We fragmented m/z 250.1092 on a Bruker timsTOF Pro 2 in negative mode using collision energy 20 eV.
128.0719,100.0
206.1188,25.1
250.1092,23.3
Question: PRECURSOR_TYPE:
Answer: [M-H]-
Question: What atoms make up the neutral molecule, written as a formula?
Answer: C13H17NO4
Question: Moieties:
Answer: carboxylic acid; amide; piperidine; furan
Question: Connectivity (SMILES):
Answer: O=C(O)C1CCCCN1C(=O)CCc1ccco1
Question: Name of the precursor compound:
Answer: (2R)-1-[3-(furan-2-yl)propanoyl]piperidine-2-carboxylic acid
